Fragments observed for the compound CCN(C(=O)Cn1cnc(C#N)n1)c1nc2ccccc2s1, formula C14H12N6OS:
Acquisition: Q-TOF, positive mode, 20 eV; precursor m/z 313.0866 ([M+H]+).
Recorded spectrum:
| m/z | rel. int. | ion |
|---|---|---|
| 134.047 | 61 | C5H4N5+ |
| 162.078 | 37 | C7H8N5+ |
| 179.064 | 77 | C9H11N2S+ |
| 191.028 | 61 | C9H7N2OS+ |
| 191.064 | 162 | C10H11N2S+ |
| 219.059 | 999 | C11H11N2OS+ |
| 221.055 | 48 |  |
| 244.055 | 74 |  |
| 313.087 | 273 | C14H13N6OS+ |
CCS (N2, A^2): 173.2
